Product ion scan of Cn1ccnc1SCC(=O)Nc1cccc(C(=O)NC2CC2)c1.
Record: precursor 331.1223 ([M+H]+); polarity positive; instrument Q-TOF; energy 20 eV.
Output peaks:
331.123/100.0 C16H19N4O2S+, 155.028/87.7 C6H7N2OS+, 274.064/64.0 C13H12N3O2S+, 276.062/5.2, 115.033/5.1 C4H7N2S+, 157.024/4.8, 132.045/4.4 C8H6NO+, 127.033/4.4 C5H7N2S+, 313.111/3.8 C16H17N4OS+, 160.040/3.8 C9H6NO2+, 246.069/3.1 C12H12N3OS+, 120.045/2.6 C7H6NO+
